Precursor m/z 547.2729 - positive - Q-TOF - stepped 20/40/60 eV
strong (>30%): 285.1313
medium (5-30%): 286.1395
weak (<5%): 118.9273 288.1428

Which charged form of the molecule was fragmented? [2M+Na]+
Molecular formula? C13H18N4O2
Parent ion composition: C26H36N8NaO4+
